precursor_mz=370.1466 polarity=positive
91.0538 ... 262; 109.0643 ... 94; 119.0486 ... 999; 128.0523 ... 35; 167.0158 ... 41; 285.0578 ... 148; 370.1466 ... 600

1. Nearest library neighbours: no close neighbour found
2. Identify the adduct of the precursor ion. [M+H]+
3. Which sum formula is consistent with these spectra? C21H23NO3S
4. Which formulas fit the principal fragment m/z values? 285.0578 C16H13O3S+; 119.0486 C8H7O+; 91.0538 C7H7+
5. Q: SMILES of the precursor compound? COc1ccc(C(=S)N2CCCCC2)cc1OC(=O)c1cccc(C)c1
6. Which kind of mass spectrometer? Orbitrap ID-X
7. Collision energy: NCE 20/45/60 merged
